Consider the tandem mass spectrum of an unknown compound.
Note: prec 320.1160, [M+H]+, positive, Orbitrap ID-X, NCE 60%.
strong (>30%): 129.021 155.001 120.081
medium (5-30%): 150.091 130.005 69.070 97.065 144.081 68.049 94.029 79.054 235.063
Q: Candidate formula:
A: C16H18ClN3O2
Q: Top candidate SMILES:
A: O=C(CC1(n2cccc2)CCOCC1)Nc1ccc(Cl)cn1
